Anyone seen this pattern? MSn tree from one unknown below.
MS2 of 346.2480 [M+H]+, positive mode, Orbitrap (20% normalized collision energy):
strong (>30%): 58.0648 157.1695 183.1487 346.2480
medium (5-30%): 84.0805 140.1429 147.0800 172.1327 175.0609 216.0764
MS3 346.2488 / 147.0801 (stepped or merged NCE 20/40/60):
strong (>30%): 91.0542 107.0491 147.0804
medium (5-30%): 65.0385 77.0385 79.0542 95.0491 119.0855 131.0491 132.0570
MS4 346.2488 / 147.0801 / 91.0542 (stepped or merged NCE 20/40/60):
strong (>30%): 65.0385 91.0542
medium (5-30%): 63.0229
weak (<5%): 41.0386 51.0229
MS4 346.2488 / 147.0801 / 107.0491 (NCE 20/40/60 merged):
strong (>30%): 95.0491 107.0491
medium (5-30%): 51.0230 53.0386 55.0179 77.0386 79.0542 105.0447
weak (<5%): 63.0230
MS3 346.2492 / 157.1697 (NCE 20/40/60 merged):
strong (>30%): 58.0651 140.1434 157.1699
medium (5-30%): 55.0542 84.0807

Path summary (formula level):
C20H32N3O2+, minus C10H21N3O gives C10H11O+, minus C3H4O gives C7H7+
C20H32N3O2+, minus C10H21N3O gives C10H11O+, minus C3H4 gives C7H7O+
C20H32N3O2+, minus C11H11NO2 gives C9H21N2+
Provide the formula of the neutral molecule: C20H31N3O2
Deduced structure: CC1(C)CC(NC(=O)NC2CCCOc3ccccc32)CC(C)(C)N1
